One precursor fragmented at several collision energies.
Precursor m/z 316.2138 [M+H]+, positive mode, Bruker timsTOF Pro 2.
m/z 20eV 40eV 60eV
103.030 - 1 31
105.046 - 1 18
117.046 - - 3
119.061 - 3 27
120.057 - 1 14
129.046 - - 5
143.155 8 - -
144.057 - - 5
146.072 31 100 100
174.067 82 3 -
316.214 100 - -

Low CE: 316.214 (C17H26N5O+) most intense. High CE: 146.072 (C8H8N3+) most intense.
Base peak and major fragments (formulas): 174.067 C9H8N3O+; 146.072 C8H8N3+; 120.057 C6H6N3+; 119.061 C7H7N2+; 105.046 C6H5N2+; 103.030 C6H3N2+. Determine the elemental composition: C17H25N5O. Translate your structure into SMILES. CCN1CCCC(CNC(=O)CN(C)c2ccc(C#N)cn2)C1.
